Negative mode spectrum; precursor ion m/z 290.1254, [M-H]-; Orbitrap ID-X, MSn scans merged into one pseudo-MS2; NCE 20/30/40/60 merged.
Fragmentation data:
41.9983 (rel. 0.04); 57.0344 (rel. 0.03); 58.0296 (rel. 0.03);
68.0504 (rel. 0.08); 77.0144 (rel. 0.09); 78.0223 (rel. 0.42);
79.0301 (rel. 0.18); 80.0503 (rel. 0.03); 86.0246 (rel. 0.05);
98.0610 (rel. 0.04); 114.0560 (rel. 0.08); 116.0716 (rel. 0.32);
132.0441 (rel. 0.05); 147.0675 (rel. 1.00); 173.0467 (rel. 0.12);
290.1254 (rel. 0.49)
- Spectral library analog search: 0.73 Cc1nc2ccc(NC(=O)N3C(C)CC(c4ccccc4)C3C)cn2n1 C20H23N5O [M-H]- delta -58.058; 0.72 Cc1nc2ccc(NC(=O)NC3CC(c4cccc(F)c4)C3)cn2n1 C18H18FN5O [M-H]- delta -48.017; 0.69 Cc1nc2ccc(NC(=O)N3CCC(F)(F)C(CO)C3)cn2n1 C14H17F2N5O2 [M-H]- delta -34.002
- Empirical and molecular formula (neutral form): C13H17N5O3
- Notes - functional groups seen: alcohol; urea; pyridine; pyrrolidine
- Connectivity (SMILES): Cc1nc2ccc(NC(=O)N3CC(O)CC3CO)cn2n1
- Identify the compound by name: (2S,4S)-4-hydroxy-2-(hydroxymethyl)-N-{2-methyl-[1,2,4]triazolo[1,5-a]pyridin-6-yl}pyrrolidine-1-carboxamide
